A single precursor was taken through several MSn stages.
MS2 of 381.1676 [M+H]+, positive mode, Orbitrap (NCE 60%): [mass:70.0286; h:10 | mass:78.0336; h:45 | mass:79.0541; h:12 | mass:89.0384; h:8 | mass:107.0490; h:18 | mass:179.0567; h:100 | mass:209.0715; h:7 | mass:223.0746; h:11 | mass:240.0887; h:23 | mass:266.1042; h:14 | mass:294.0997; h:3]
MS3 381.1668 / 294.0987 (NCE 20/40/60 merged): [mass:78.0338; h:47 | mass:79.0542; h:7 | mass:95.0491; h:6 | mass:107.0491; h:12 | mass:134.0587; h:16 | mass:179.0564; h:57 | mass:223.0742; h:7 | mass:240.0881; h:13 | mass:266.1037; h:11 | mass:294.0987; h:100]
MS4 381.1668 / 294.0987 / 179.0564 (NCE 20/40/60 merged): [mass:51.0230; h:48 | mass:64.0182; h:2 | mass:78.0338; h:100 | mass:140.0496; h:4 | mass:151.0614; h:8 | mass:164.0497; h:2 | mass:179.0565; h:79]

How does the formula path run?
C19H21N6O3+, minus C4H9NO gives C15H12N5O2+
Formula: C19H20N6O3
Smiles: Cc1ccc(NC(=O)c2ccnc3c2nnn3C)cc1C(=O)N1CCOCC1
